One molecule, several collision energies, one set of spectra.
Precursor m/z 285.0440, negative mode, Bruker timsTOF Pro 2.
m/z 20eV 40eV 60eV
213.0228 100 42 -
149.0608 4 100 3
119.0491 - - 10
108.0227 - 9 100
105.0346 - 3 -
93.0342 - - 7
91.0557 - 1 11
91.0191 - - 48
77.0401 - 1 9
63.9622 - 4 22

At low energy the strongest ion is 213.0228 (C9H9O4S-), but at high energy 108.0227 (C6H4O2-) outgrows it.
1. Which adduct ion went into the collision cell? [M-H]-
2. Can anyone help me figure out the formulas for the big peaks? 213.0228 C9H9O4S-, 149.0608 C9H9O2-, 119.0491 C8H7O-, 108.0227 C6H4O2-, 91.0557 C7H7-, 91.0191 C6H3O-, 63.9622 O2S-
3. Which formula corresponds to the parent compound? C12H14O6S
4. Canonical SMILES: O=C(O)CCS(=O)(=O)c1ccc2c(c1)OCCCO2
